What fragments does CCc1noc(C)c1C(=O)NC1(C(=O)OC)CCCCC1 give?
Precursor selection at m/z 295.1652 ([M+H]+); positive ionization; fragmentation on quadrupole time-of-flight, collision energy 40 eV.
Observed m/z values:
96.0453 999 C5H6NO+; 68.0136 652 C3H2NO+; 138.0560 600 C7H8NO2+; 98.0970 67 C6H12N+; 82.0290 42 C4H4NO+; 81.0704 26 C6H9+
Collision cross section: 166.2
